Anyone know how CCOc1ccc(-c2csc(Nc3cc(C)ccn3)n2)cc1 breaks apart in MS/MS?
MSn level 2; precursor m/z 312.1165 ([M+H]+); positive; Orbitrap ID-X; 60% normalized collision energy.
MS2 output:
strong (>30%): 166.0319 255.0821
medium (5-30%): 107.0489 [C7H7O+] 122.0597 134.0710 139.0210 151.0209 283.0771 [C15H13N3OS+]
